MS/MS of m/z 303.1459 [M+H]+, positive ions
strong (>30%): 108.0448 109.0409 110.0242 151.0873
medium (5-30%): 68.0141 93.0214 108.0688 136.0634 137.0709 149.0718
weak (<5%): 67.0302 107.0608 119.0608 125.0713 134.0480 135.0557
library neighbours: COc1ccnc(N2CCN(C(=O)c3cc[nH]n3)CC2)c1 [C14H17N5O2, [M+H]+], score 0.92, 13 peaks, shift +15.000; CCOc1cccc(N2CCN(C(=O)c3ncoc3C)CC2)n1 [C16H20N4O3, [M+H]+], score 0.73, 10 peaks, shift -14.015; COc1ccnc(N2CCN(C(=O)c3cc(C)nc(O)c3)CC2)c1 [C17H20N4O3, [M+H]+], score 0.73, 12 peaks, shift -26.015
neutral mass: 302.1379
candidate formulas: C10H21F3N4OS (-0.6 ppm), C15H18N4O3 (+2.4 ppm), C8H23FN6OS2 (+9.1 ppm); 32 CHNOPSFCl formulas within 10 ppm
formula: C15H18N4O3
fragments: 151.0873 C8H11N2O+, 149.0718 C8H9N2O+, 136.0634 C7H8N2O+, 110.0242 C5H4NO2+, 109.0409 C5H5N2O+, 108.0688 C6H8N2+, 108.0448 C6H6NO+, 68.0141 C3H2NO+
smiles: COc1ccnc(N2CCN(C(=O)c3ncoc3C)CC2)c1
instrument: Bruker timsTOF Pro 2
collision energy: 60 eV
ccs: 167.7
